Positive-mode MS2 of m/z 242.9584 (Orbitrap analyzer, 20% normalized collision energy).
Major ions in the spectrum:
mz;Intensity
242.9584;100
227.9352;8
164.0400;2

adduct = [M+H]+
neutral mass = 241.9513
formula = C8H7BrN2S
fragments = 227.9352 C7H5BrN2S+
smiles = CSc1nc2ccc(Br)cc2[nH]1
